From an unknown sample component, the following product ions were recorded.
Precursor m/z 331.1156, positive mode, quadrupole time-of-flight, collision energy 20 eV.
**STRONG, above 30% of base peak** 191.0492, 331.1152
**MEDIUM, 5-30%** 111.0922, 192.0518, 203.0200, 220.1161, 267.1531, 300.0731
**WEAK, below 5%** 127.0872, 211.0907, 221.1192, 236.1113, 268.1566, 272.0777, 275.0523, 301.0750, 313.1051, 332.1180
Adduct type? [M+H]+. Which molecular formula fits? C14H22N2O3S2. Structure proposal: C1C(C(=O)NC)CCN1S(=O)(=O)c1ccc(C(C)(C)C)s1. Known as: 1-[(5-tert-butylthiophen-2-yl)sulfonyl]-N-methylpyrrolidine-3-carboxamide.
